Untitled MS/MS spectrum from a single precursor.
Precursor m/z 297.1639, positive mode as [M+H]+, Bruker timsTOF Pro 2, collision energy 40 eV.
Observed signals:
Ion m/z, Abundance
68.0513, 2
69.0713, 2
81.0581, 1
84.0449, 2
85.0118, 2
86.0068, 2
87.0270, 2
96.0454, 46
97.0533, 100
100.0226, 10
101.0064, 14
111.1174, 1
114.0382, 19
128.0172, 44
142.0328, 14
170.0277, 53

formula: C15H24N2O2S
smiles: Cc1cc(CSCC(=O)NC2CCCCCCC2)on1
